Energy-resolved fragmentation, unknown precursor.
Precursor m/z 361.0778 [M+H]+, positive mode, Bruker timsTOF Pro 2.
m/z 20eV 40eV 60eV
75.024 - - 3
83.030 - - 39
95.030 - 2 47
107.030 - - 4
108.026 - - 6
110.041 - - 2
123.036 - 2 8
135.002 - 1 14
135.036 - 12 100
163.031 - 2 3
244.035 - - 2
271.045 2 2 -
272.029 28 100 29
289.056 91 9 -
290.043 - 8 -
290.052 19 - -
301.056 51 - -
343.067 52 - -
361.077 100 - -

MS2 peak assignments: 343.067 C16H12FN4O2S+; 301.056 C14H10FN4OS+; 289.056 C13H10FN4OS+; 272.029 C13H7FN3OS+; 95.030 C6H4F+. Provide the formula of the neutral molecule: C16H13FN4O3S. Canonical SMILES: O=C(O)CCNC(=O)c1nc(-c2cccs2)n(-c2ccc(F)cc2)n1.
